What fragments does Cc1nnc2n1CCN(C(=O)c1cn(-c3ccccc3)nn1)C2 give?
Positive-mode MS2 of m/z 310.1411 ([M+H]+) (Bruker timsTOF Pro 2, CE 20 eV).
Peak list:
310.142 1.00 [C15H16N7O+]
144.045 0.13
282.136 0.13
146.061 0.11
137.083 0.10 [C6H9N4+]
139.099 0.10 [C6H11N4+]
240.125 0.09
165.078 0.05 [C7H9N4O+]
130.066 0.05
199.088 0.03
187.087 0.03
CCS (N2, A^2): 178.8
